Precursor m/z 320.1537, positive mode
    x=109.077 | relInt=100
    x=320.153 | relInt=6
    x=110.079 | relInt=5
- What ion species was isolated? [M+H]+
- Formula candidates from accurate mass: C7H23ClFN9S (-1.7 ppm), C17H22ClN3O (+4.0 ppm), C11H23F2NO7 (+6.8 ppm); 31 CHNOPSFCl formulas within 10 ppm
- What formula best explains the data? C17H22ClN3O
- Structure, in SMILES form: Cc1cnn(C)c1CN1CC(CO)C(c2ccc(Cl)cc2)C1
- MS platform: Bruker timsTOF Pro 2
- Collision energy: stepped 20/40/60 eV
